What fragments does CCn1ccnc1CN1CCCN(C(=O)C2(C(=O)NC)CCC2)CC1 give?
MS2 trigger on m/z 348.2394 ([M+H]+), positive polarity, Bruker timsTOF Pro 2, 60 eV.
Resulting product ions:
+++ >30%: 81.046 [C4H5N2+] 109.077 [C6H9N2+] 112.077 [C6H10NO+] 124.076 [C7H10NO+] 209.129 [C11H17N2O2+]
++ 5-30%: 84.082 [C5H10N+] 152.108 [C9H14NO+] 181.098 [C9H13N2O2+]
Collision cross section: 180.0
